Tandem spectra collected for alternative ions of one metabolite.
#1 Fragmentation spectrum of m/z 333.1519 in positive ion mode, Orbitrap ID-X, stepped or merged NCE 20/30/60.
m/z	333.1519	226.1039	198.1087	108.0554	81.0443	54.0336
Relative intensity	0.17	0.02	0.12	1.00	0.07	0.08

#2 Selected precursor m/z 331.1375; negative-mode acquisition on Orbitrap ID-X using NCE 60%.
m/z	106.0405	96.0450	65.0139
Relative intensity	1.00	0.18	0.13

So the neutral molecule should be 332.1446 from 333.1519 as [M+H]+, 332.1448 from 331.1375 as [M-H]-.
Question: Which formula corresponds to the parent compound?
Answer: C17H18F2N4O
Question: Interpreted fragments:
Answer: from the [M+H]+ precursor, 198.1087 C11H14F2N+; 108.0554 C5H6N3+; 81.0443 C4H5N2+; 54.0336 C3H4N+
Question: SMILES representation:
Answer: O=C(C1NCc2[nH]ncc21)N1CCC(c2cccc(F)c2F)CC1
